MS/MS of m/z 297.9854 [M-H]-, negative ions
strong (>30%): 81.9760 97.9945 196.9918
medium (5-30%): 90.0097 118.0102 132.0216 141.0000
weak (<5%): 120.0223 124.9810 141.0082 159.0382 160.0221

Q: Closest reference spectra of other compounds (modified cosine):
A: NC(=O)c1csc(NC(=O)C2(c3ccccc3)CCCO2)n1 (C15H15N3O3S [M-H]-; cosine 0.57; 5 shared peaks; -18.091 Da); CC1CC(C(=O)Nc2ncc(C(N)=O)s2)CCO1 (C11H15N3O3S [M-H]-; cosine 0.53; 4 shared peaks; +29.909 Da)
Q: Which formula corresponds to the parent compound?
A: C11H7ClFN3O2S
Q: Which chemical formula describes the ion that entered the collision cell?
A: C11H6ClFN3O2S-
Q: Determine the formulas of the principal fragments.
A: 118.0102 C7HFN-, 81.9760 C3NS-
Q: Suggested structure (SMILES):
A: NC(=O)c1cnc(NC(=O)c2ccc(F)cc2Cl)s1
Q: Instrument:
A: Bruker timsTOF Pro 2
Q: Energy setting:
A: 60 eV
Q: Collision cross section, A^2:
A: 161.1
